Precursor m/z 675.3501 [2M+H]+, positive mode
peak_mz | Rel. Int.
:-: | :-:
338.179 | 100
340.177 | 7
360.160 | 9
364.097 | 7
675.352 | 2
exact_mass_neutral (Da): 337.1712. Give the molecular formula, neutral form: C18H27NO3S. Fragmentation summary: 338.179 C18H28NO3S+. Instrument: Bruker timsTOF Pro 2. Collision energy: 20 eV. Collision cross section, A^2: 259.3.
